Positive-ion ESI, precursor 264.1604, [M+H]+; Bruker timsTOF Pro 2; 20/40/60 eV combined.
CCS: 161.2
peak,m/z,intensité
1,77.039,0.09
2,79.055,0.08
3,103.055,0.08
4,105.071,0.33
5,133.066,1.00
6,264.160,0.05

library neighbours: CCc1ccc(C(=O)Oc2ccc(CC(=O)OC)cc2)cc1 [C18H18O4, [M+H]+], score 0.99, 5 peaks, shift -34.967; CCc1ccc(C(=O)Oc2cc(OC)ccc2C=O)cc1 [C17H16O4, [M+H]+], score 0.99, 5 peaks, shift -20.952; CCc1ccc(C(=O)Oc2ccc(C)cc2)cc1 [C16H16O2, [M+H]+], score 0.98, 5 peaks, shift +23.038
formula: C15H21NO3
name: 4-(3,4-dimethylbenzoyl)-2-(methoxymethyl)morpholine
smiles: COCC1CN(C(=O)c2ccc(C)c(C)c2)CCO1
